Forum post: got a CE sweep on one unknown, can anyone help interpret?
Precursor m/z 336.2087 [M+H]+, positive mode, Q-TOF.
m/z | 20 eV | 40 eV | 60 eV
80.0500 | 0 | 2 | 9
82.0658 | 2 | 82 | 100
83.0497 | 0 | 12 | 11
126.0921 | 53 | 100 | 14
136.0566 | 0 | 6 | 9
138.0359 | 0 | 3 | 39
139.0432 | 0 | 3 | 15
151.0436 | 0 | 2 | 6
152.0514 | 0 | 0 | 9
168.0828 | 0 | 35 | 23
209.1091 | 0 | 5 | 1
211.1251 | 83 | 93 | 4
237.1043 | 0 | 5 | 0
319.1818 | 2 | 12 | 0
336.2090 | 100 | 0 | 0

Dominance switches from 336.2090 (C18H27FN3O2+) to 82.0658 (C5H8N+) across the collision energy range.
FORMULA: C18H26FN3O2
SMILES: COc1cc(F)ccc1N1CCN(C(=O)CC2CCNCC2)CC1
